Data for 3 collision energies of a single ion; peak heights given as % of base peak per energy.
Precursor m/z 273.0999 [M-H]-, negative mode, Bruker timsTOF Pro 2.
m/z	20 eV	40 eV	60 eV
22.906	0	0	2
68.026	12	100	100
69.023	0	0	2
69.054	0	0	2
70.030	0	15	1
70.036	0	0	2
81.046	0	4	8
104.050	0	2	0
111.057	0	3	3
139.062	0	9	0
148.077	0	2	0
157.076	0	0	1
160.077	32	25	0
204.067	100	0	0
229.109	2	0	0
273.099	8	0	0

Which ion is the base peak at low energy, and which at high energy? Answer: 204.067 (C11H10NO3-) and 68.026 (C2H2N3-), respectively.
Fragments: 204.067 C11H10NO3-; 160.077 C10H10NO-; 70.030 C3H4NO-; 68.026 C2H2N3-
Formula: C13H14N4O3
Smiles: O=C(CCn1ccnn1)NCc1cccc(C(=O)O)c1
Name: 3-{[3-(1H-1,2,3-triazol-1-yl)propanamido]methyl}benzoic acid
